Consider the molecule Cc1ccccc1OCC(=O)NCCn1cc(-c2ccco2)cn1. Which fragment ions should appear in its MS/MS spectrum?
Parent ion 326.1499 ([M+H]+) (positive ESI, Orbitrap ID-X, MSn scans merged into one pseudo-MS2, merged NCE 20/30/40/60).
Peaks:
strong (>30%): 192.1019 [C11H14NO2+] 85.0520 [C4H7NO+] 121.0646 [C8H9O+]
medium (5-30%): 326.1504 [C18H20N3O3+] 44.0495 [C2H6N+] 91.0541 [C7H7+] 57.0573 [C3H7N+] 77.0385 [C6H5+]
